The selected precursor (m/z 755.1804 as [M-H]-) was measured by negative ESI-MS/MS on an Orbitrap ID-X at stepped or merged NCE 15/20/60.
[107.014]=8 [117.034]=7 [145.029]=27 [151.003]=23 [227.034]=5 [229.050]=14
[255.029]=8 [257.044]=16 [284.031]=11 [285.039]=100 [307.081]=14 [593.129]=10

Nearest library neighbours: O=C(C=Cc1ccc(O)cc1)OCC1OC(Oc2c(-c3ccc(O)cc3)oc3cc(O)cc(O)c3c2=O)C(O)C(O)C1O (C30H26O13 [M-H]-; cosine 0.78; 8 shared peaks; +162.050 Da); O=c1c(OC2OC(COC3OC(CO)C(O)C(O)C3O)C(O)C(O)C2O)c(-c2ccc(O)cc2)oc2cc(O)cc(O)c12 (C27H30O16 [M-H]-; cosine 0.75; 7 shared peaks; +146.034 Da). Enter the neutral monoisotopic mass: 756.1902. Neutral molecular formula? C36H36O18. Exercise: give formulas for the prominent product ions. 307.081 C15H15O7-; 285.039 C15H9O6-; 257.044 C14H9O5-; 151.003 C7H3O4-; 145.029 C9H5O2-. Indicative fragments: 151.003 = flavonoid A-ring RDA ion (1,3A-). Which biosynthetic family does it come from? Shikimates and Phenylpropanoids / Flavonoids. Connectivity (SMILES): O=C(C=Cc1ccc(O)cc1)OC1C(Oc2c(-c3ccc(O)cc3)oc3cc(OC4OC(CO)C(O)C(O)C4O)cc(O)c3c2=O)OC(CO)C(O)C1O. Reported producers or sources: Ononis vaginalis, Allium victorialis.
